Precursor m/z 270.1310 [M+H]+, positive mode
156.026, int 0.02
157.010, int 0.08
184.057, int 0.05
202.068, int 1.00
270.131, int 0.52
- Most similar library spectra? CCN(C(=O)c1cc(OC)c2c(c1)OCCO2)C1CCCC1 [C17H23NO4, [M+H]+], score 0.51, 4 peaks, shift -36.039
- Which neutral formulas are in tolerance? C9H15N7O3 (+0.3 ppm), C14H17F2NO2 (+3.7 ppm), C11H24ClNO2S (+7.8 ppm), C13H19NO5 (-9.7 ppm); 18 CHNOPSFCl formulas within 10 ppm
- Write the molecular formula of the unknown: C14H17F2NO2
- Parent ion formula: C14H18F2NO2+
- Determine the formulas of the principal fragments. 202.068 C9H10F2NO2+, 184.057 C9H8F2NO+, 157.010 C7H3F2O2+
- Annotation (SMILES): CCN(C(=O)c1c(O)cc(F)cc1F)C1CCCC1
- Which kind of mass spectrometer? Bruker timsTOF Pro 2
- Energy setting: 20 eV
- Collision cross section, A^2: 156.0
